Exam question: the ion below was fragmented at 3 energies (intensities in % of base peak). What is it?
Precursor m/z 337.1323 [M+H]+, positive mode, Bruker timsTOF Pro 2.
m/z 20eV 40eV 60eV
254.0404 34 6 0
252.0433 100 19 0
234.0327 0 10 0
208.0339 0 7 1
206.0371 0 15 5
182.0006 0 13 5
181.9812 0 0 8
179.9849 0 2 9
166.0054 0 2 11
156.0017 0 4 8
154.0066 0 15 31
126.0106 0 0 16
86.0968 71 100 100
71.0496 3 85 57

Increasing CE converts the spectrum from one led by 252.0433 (C12H11ClNO3+) to one led by 86.0968 (C5H12N+).
{"formula": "C17H21ClN2O3", "smiles": "Clc1ccc(C(=O)N2CCCCC2)c(NC(=O)C2CCCO2)c1"}
